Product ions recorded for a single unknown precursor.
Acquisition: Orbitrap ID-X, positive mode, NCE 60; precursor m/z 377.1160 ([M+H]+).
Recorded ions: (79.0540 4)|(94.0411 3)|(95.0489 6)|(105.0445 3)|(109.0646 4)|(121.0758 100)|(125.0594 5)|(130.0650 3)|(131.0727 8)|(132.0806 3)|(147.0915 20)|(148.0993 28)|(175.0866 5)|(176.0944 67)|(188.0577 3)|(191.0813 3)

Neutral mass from [M+H]+: 377.1160 - 1.0073 = 376.1087 Da.
Elemental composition C18H20N2O5S (-1.5 ppm, RDBE 10), picked from 69 formulas within 5 ppm.
Top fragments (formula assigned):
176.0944 C10H12N2O+, loss of C8H9O4S
148.0993 C9H12N2+, loss of C9H9O5S
147.0915 C9H11N2+, loss of C9H10O5S
131.0727 C9H9N+, loss of C9H12NO5S
121.0758 C7H9N2+, loss of C11H12O5S
Fragment-to-structure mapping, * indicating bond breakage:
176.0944 *Nc1cccc(N2CCCC2=O)c1
Pretty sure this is C1(=O)CCCN1c1cccc(NS(=O)(=O)c2cc(OC)ccc2OC)c1 - formula checks out as C18H20N2O5S.
